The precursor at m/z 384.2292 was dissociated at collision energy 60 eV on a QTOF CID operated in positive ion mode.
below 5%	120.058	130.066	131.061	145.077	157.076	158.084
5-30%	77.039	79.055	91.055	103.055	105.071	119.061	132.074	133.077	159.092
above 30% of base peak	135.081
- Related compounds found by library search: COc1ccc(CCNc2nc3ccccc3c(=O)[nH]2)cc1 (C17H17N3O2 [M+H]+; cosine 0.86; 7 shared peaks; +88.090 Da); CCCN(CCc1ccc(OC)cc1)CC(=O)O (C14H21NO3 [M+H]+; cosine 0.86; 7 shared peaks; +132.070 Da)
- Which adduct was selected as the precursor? [M+H]+
- Which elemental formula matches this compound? C22H29N3O3
- Structural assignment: c1(C23CCC(C2)C3C(=O)NCc2cc(C)cc(OC)c2)ccnn1CCOC
